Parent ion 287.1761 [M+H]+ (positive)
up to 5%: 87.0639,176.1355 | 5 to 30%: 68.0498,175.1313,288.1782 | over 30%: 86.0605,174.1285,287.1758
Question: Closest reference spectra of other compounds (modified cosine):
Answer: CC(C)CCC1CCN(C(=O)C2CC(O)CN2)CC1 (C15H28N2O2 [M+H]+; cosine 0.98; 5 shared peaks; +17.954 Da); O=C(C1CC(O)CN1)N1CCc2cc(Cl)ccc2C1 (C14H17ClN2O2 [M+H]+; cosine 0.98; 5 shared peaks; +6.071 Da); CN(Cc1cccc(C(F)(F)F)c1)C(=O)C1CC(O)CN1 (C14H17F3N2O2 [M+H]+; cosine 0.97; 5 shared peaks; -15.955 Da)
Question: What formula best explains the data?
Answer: C17H22N2O2
Question: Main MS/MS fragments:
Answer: 174.1285 C12H16N+, 86.0605 C4H8NO+, 68.0498 C4H6N+
Question: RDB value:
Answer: 8
Question: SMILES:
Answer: O=C(C1CC(O)CN1)N1CC2(CCCC2)c2ccccc21
Question: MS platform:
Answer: Bruker timsTOF Pro 2
Question: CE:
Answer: 20 eV
Question: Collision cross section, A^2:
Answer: 171.8
